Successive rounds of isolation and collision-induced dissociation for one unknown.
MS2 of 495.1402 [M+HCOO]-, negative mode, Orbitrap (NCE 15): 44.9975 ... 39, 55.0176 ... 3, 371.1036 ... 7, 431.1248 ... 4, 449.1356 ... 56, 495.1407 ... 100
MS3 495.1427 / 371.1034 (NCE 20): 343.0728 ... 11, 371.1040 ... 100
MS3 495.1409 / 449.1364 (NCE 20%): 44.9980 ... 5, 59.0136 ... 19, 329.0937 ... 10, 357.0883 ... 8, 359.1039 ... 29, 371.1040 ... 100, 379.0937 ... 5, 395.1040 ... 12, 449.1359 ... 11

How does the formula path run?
C24H28ClO9-, minus C3H8O5 gives C21H20ClO4-
C24H28ClO9-, minus CH2O2 gives C23H26ClO7-
Question: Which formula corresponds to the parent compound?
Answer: C23H27ClO7
Question: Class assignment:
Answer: Carbohydrates and carbohydrate conjugates
Question: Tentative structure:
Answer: OCC1OC(c2ccc(Cl)c(Cc3ccc(OC4CCOC4)cc3)c2)C(O)C(O)C1O
Question: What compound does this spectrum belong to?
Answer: Empagliflozin
